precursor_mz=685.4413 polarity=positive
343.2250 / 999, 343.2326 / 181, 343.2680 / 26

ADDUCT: [2M+H]+
FORMULA: C18H26N6O
PRECURSOR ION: C36H53N12O2+
FRAGMENTS: 343.2250 C18H27N6O+
INSTRUMENT: Bruker timsTOF Pro 2
COLLISION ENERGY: 20 eV
